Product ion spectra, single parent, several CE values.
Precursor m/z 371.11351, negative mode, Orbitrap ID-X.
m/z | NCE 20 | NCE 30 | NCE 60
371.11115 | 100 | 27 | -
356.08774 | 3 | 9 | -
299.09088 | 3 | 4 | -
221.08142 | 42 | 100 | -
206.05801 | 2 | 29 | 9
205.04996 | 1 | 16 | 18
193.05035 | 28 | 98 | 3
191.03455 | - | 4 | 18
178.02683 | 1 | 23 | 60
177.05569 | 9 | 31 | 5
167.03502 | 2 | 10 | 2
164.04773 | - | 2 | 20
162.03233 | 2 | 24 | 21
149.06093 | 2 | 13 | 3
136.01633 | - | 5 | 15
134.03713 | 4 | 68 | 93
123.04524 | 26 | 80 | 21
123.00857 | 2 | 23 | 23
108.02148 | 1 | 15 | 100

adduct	[M-H]-
fragments	221.08142 C12H13O4-; 206.05801 C11H10O4-; 205.04996 C11H9O4-; 193.05035 C10H9O4-; 191.03455 C10H7O4-; 178.02683 C9H6O4-; 177.05569 C10H9O3-; 164.04773 C9H8O3-
formula	C20H20O7
class	Dibenzylbutane lignans
smiles	COc1cc(C(=O)C2(C)OC2(C)C(=O)c2ccc(O)c(OC)c2)ccc1O
